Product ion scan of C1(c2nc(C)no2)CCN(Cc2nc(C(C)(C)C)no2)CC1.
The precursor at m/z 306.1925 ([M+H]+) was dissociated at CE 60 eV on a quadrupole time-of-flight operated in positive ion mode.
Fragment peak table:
# moderate
80.0496 [C5H6N+], 94.0654 [C6H8N+]
# intense
69.0450 [C3H5N2+], 83.0242 [C3H3N2O+], 83.0609 [C4H7N2+], 96.0812 [C6H10N+], 137.0715 [C7H9N2O+], 180.1141 [C9H14N3O+]
CCS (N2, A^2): 175.6
